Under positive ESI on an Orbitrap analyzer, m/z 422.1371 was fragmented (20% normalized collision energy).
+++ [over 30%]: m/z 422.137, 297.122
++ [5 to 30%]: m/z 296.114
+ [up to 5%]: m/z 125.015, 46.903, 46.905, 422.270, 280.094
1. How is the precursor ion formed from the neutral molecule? [M+H]+
2. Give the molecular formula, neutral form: C22H20ClN5O2
3. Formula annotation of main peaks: 297.122 C15H15N5O2+, 296.114 C15H14N5O2+, 125.015 C7H6Cl+
4. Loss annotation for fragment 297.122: C7H6Cl
5. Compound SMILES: Clc1ccccc1Cn1c(N2CCc3ccccc3C2)nc2c1c(=O)[nH]c(=O)n2C
